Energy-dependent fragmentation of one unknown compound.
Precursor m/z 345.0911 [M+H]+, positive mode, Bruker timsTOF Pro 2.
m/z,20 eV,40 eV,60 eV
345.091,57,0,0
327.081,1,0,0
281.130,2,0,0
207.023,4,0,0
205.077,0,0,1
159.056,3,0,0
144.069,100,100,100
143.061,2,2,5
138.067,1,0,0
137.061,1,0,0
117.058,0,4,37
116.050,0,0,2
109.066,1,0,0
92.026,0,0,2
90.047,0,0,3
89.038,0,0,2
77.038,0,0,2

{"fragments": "144.069 C9H8N2+", "formula": "C17H16N2O4S", "smiles": "COc1ccc(OC)c(S(=O)(=O)Nc2cccc3cccnc23)c1"}
